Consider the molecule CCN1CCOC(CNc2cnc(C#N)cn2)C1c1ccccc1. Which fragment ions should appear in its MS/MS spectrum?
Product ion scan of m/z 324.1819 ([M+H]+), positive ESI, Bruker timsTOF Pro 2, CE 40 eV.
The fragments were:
**abundant** 133.052 [C6H5N4+]
**less abundant** 192.139 [C12H18NO+]	106.041 [C5H4N3+]	91.055 [C7H7+]	72.082 [C4H10N+]
**low abundance** 204.139 [C13H18NO+]	113.085	104.025 [C5H2N3+]
